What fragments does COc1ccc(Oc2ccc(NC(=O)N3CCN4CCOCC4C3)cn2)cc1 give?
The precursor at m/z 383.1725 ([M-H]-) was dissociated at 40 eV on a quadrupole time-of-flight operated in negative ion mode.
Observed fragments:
m/z 106.016(8)  107.038(15)  139.090(5)  226.038(100)  241.062(90) [C13H9N2O3-]  383.175(11) [C20H23N4O4-].
